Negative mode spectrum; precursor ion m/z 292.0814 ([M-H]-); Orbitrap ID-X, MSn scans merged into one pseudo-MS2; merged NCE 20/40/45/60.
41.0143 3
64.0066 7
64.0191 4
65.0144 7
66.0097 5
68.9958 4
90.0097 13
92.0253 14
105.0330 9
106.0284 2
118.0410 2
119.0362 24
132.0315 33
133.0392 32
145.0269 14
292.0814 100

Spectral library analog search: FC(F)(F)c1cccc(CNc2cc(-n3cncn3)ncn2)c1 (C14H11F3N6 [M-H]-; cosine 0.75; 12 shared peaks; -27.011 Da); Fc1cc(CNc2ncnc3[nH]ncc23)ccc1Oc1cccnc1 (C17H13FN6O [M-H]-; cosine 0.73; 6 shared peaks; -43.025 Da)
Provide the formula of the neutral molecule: C13H10F3N5
Assign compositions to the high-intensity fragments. 145.0269 C7H4F3-; 133.0392 C5H3N5-; 132.0315 C5H2N5-; 119.0362 C5H3N4-; 68.9958 CF3-
Seeing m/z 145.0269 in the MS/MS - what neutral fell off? C6H5N5
2D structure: FC(F)(F)c1cccc(CNc2ncnc3[nH]ncc23)c1
